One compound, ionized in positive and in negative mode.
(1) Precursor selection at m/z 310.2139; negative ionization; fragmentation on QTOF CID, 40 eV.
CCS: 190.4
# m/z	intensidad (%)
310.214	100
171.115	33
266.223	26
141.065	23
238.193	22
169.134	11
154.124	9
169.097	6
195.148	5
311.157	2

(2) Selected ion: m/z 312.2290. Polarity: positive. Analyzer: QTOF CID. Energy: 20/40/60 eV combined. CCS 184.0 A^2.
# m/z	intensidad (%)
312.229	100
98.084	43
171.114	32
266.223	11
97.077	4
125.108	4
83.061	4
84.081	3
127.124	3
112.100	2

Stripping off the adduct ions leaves 311.2212 from 310.2139 as [M-H]-, 311.2217 from 312.2290 as [M+H]+.
formula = C16H29N3O3
fragments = from the [M-H]- precursor, 266.223 C15H28N3O-; 238.193 C13H24N3O-; 171.115 C8H15N2O2-; 169.134 C9H17N2O-; 141.065 C6H9N2O2-
smiles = CC1CCCC(NC(=O)CN2CCN(C(C)C(=O)O)CC2)C1
